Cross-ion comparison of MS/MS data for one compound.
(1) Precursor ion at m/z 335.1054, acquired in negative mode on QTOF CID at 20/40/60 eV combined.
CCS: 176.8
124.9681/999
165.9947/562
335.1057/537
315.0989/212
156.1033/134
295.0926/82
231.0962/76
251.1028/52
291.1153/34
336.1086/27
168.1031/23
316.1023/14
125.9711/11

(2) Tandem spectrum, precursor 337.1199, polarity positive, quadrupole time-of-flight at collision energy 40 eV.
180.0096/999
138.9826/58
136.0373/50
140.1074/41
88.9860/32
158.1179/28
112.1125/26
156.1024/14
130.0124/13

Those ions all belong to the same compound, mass 336.1127 from 335.1054 as [M-H]-; 336.1126 from 337.1199 as [M+H]+.
Formula	C14H19F3N2O2S
Fragments	from the [M+H]+ precursor, 180.0096 C6H5F3NS+, 140.1074 C8H14NO+
Smiles	Cc1nc(C(F)(F)F)c(CN2C(C)CCC(C(=O)O)C2C)s1
